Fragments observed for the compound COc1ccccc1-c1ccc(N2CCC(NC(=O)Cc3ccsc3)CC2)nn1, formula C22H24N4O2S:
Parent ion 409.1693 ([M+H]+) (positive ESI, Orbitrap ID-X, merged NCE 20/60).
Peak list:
409.169 100 C22H25N4O2S+
285.171 3 C16H21N4O+
268.145 10 C16H18N3O+
253.121 5
252.113 4 C15H14N3O+
240.113 5 C14H14N3O+
238.097 2 C14H12N3O+
226.098 2 C13H12N3O+
225.090 2
214.097 43 C12H12N3O+
199.074 4 C11H9N3O+
187.086 5 C11H11N2O+
172.063 3 C10H8N2O+
97.010 6 C5H5S+
82.065 3 C5H8N+
56.049 2 C3H6N+
